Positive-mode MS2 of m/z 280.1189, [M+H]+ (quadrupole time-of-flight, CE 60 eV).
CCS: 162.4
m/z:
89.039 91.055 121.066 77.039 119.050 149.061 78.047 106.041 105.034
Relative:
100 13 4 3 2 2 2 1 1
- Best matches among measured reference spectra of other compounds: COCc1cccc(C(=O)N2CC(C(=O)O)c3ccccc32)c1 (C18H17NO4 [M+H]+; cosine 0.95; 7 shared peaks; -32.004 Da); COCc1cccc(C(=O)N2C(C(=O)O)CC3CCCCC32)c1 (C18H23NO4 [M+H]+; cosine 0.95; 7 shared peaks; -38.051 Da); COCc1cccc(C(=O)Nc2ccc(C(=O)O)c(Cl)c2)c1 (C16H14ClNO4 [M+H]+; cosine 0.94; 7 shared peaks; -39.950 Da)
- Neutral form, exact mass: 279.1107
- Candidate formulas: C15H21NS2 (+0.3 ppm), C14H17NO5 (+3.4 ppm), C12H14FN5O2 (-5.5 ppm), C9H18ClN5O3 (+6.5 ppm), C14H18ClN3O (-7.9 ppm); 20 CHNOPSFCl formulas within 10 ppm
- What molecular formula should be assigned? C14H17NO5
- Mass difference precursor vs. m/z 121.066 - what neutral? C6H9NO4
- What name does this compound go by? 4-[3-(methoxymethyl)benzoyl]morpholine-2-carboxylic acid
- Structural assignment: COCc1cccc(C(=O)N2CCOC(C(=O)O)C2)c1
